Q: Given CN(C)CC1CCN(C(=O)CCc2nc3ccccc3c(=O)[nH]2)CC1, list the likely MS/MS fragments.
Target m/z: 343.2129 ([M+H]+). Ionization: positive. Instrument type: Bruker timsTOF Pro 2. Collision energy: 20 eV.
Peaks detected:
98.0971 (46), 143.1552 (49), 201.0663 (60), 343.2132 (100)
